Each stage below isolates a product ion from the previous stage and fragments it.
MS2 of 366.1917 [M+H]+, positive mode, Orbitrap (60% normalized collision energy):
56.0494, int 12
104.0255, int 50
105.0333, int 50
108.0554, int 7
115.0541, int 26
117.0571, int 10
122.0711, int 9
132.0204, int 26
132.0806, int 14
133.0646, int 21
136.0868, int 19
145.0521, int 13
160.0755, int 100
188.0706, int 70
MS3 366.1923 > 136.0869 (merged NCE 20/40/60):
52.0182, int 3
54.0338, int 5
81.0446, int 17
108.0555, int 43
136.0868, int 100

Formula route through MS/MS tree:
C20H24N5O2+ -(C13H14N2O2)-> C7H10N3+
What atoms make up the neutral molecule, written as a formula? C20H23N5O2
Candidate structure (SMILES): O=C(NC1CC1)c1ccc(C(=O)N2CCCN(c3cccnn3)CC2)cc1
